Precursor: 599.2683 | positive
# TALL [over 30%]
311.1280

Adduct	[2M+Na]+
Formula	C15H17FN4O
Fragments	311.1280 C15H17FN4NaO+
Instrument	Bruker timsTOF Pro 2
Collision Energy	40 eV
Ccs	240.7
